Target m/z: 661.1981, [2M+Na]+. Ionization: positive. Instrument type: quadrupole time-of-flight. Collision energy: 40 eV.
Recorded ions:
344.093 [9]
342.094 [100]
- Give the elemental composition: C17H18FNO2S
